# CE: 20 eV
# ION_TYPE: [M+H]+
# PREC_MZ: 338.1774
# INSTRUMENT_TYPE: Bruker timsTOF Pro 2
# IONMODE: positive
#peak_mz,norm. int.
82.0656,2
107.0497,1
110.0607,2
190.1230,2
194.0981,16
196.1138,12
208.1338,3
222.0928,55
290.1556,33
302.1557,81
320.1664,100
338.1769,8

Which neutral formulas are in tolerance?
C13H28ClN5OS (-0.6 ppm), C18H24FNO4 (+3.5 ppm), C16H26F3NOS (+4.2 ppm), C16H24ClN5O (+9.4 ppm); 33 CHNOPSFCl formulas within 10 ppm
What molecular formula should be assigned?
C18H24FNO4
Major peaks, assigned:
320.1664 C18H23FNO3+; 302.1557 C18H21FNO2+; 290.1556 C17H21FNO2+; 222.0928 C12H13FNO2+; 194.0981 C11H13FNO+
Chemical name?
1-[(2S)-2-[(4-fluorophenoxy)methyl]pyrrolidin-1-yl]-2-(4-hydroxyoxan-4-yl)ethan-1-one
Q: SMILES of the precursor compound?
O=C(CC1(O)CCOCC1)N1CCCC1COc1ccc(F)cc1
